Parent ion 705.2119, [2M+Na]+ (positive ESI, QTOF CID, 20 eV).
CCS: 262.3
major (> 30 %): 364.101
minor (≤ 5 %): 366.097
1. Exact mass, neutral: 341.1106
2. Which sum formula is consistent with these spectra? C16H18ClF2N3O
